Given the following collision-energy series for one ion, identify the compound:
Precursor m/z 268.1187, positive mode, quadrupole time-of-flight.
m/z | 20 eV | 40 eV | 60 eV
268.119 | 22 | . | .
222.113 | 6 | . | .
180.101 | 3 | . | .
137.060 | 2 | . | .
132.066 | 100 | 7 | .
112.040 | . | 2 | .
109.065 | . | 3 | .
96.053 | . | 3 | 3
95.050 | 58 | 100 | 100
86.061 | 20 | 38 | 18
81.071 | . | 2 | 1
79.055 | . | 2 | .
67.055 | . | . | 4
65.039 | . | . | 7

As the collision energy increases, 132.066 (C5H10NO3+) gives way to 95.050 (C6H7O+) as the dominant ion.
- The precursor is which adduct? [M+H]+
- What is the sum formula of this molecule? C13H17NO5
- What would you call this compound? 4-[3-(5-methylfuran-2-yl)propanoyl]morpholine-2-carboxylic acid
- Please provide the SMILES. C1CN(C(=O)CCc2ccc(C)o2)CC(C(=O)O)O1
